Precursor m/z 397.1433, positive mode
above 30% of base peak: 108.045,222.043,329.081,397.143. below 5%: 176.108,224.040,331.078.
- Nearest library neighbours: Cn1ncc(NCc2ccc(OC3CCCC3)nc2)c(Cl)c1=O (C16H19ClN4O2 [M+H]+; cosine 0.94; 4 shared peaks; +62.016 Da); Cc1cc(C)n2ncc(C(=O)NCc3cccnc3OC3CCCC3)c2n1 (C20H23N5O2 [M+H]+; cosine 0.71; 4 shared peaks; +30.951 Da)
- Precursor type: [M+H]+
- State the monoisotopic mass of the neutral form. 396.1353
- Candidate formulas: C12H23F3N2O9 (+1.2 ppm), C21H21ClN4O2 (+1.8 ppm), C17H19F3N6S (+4.1 ppm), C13H28Cl2F2N4OS (+7.9 ppm), C21H20N2O6 (+9.8 ppm); 160 CHNOPSFCl formulas within 10 ppm
- Best-fit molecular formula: C21H21ClN4O2
- Main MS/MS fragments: 329.081 C16H14ClN4O2+, 222.043 C10H9ClN3O+, 108.045 C6H6NO+
- Molecular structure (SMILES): c1ccnc(OC2CCCC2)c1CNc1cnn(-c2ccccc2)c(=O)c1Cl
- Instrument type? Bruker timsTOF Pro 2
- Collision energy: 20 eV
- Collision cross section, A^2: 194.4
